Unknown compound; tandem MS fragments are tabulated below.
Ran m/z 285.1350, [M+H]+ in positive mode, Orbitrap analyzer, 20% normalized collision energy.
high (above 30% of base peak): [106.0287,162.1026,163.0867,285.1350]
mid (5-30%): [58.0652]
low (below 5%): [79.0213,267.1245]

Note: [M+H]+ assumed; M = 285.1350 - 1.0073 = 284.1277 Da.
Tolerance 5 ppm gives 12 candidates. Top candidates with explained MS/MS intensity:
C15H16N4O2 +1.4 ppm, 100%
C12H17FN4O3 -2.6 ppm, 100%
C10H17ClN8 +4.4 ppm, 98%
Coverage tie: C15H16N4O2 and C12H17FN4O3. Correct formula C15H16N4O2, mass error +1.4 ppm, RDBE 10.
Proposed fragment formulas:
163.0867 C9H11N2O+, loss of C6H6N2O
162.1026 C9H12N3+, loss of C6H5NO2
106.0287 C6H4NO+, loss of C9H13N3O
58.0652 C3H8N+, loss of C12H9N3O2
Spectrum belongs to Nicaraven (C15H16N4O2); structure given as CC(CNC(=O)c1cccnc1)NC(=O)c1cccnc1.
So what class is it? Pyridines and derivatives / Pyridinecarboxylic acids and derivatives
